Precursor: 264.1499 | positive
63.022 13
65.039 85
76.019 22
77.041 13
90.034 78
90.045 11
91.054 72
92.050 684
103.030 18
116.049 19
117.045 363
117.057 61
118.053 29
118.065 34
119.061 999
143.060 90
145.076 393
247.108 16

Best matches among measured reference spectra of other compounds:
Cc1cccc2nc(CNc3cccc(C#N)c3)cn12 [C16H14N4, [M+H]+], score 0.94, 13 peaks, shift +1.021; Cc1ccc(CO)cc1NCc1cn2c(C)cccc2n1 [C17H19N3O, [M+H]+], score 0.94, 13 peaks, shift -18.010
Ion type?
[M+H-CH3OH]+
Which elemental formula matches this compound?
C18H21N3O
Identify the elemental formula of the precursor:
C17H18N3+
Output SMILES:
COC(C)c1cccc(NCc2cn3c(C)cccc3n2)c1
Which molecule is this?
3-(1-methoxyethyl)-N-({5-methylimidazo[1,2-a]pyridin-2-yl}methyl)aniline
Instrument:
Bruker timsTOF Pro 2
Energy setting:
60 eV
Collision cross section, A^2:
163.5
